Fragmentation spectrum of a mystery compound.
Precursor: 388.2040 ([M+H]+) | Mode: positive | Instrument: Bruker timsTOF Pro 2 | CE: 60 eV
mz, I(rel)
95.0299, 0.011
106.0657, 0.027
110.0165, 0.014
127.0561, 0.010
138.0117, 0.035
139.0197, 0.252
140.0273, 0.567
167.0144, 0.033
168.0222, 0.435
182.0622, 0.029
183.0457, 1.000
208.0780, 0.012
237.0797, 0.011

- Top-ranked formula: C21H26FN3O3
- Detected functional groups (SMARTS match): amide; methoxy; tertiary amine; benzene ring; pyridine; piperidine; aryl fluoride
- Deduced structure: COc1ccc(F)c(C(=O)NC2CCN(CCc3ccncc3)CC2)c1OC
